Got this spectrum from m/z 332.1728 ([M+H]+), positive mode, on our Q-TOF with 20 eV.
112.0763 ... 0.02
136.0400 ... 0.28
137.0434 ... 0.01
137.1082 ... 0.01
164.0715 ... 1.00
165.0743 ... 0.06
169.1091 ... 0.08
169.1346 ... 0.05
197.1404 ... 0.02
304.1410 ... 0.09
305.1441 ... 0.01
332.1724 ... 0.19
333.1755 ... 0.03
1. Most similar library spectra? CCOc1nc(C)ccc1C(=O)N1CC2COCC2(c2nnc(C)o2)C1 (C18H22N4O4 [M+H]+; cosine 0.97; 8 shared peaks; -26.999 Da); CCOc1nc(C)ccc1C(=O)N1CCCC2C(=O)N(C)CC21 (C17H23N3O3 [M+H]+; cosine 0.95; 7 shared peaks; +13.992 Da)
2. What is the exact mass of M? 331.1644
3. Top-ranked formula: C16H21N5O3
4. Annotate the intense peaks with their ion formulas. 304.1410 C14H18N5O3+; 169.1091 C7H13N4O+; 164.0715 C9H10NO2+; 136.0400 C7H6NO2+
5. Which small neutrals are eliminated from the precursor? C2H4 (ethylene) to 304.1410
6. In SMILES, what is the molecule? CCOc1nc(C)ccc1C(=O)N1CC(OC)C(c2c[nH]nn2)C1
